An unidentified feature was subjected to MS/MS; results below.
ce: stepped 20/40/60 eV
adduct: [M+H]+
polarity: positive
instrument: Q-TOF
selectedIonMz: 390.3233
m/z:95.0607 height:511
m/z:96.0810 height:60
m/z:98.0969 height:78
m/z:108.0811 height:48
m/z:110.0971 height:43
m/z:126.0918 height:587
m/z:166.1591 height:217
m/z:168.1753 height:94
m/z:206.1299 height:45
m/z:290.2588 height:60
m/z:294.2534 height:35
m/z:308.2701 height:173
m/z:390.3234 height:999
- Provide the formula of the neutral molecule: C22H39N5O
- Elucidated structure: CC(C)CCN1CCC(CNC(=O)C2CCN(Cc3nccn3C)CC2)CC1
